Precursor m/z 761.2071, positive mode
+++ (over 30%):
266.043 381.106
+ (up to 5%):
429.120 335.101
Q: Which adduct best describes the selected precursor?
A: [2M+H]+
Q: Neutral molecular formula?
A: C18H15F3N2O4
Q: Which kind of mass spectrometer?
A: Bruker timsTOF Pro 2
Q: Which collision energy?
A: 40 eV
Q: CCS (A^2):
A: 265.5
